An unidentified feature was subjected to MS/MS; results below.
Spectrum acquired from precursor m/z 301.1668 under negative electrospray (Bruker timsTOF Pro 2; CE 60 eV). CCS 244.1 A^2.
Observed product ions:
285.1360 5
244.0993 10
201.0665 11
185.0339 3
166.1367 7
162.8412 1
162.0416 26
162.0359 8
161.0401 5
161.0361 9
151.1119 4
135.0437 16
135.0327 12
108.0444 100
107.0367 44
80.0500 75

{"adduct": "[M-H]-", "neutral_mass": "302.1743", "fragments": "244.0993 C12H12N4O2-; 108.0444 C6H6NO-; 80.0500 C5H6N-", "formula": "C16H22N4O2", "rdbe": "8", "groups": "amide, phenol, pyridine, pyrazole", "smiles": "c1c(C(=O)Nc2cc(CC(C)(C)C)nn2C)cc(C)nc1O"}
